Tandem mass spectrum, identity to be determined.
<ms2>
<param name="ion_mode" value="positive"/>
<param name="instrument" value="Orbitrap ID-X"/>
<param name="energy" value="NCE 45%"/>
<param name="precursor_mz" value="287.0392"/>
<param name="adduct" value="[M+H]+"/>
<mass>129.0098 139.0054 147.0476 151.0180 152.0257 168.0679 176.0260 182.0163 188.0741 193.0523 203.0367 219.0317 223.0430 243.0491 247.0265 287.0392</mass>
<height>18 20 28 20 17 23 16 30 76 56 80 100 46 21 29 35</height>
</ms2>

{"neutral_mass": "286.0321", "precursor_ion": "C12H10ClF2N2O2+", "fragments": "219.0317 C11H8ClN2O+, 203.0367 C11H8ClN2+, 188.0741 C11H9FN2+", "formula": "C12H9ClF2N2O2", "rdbe": "8", "groups": "carboxylic acid; benzene ring; pyrazole; aryl chloride", "smiles": "Cc1nn(-c2cccc(Cl)c2)c(C(F)F)c1C(=O)O"}
